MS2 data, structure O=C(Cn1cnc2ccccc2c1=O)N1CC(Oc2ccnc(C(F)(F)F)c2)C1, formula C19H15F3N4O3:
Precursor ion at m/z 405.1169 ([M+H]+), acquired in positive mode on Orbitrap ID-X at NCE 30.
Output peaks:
• 159.055 , 30 C9H7N2O+
• 177.066 , 9 C9H9N2O2+
• 187.050 , 100 C10H7N2O2+
